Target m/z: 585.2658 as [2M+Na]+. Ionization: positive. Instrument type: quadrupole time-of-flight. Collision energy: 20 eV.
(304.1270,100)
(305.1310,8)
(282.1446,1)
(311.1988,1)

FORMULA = C13H19N3O4
PRECURSOR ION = C26H38N6NaO8+
FRAGMENTS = 304.1270 C13H19N3NaO4+
